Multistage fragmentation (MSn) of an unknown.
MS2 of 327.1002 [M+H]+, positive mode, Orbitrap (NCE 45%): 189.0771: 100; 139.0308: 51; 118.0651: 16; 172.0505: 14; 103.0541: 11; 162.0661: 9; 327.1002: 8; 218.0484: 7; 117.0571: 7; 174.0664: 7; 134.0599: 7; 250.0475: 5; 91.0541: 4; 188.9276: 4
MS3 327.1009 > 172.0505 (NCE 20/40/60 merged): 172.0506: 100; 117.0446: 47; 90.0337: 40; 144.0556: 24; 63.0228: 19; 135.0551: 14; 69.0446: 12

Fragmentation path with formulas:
C17H16ClN4O+ -(C8H10ClN)-> C9H6N3O+
What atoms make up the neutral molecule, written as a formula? C17H15ClN4O. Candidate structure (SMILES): CC(NC(=O)c1ccc(-n2cccn2)nc1)c1ccc(Cl)cc1. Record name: N-[1-(4-chlorophenyl)ethyl]-6-(1H-pyrazol-1-yl)nicotinamide.
